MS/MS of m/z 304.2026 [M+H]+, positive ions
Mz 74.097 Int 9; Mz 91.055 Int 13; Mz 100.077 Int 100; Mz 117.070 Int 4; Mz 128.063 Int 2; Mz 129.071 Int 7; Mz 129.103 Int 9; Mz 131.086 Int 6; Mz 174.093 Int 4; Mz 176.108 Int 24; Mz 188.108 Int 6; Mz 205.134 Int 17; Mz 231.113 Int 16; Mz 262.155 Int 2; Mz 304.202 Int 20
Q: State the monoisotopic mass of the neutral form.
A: 303.1947
Q: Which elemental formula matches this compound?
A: C17H25N3O2
Q: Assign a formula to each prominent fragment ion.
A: 231.113 C13H15N2O2+, 205.134 C12H17N2O+, 176.108 C11H14NO+, 129.103 C6H13N2O+, 129.071 C10H9+, 100.077 C5H10NO+, 91.055 C7H7+, 74.097 C4H12N+
Q: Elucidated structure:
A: CC(C)N(C)C(=O)NCC1CC(=O)N(C)C1c1ccccc1
Q: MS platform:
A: Bruker timsTOF Pro 2
Q: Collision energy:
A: stepped 20/40/60 eV
Q: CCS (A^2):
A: 174.9
